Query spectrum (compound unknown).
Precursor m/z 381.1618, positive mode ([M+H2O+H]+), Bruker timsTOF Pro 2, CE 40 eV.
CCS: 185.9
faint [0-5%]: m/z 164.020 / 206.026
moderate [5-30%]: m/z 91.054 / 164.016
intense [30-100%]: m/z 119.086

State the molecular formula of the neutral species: C22H19FN2O2
SMILES: c1ccn(Cc2ccccc2)c(=O)c1C(=O)NC1CC1c1cccc(F)c1
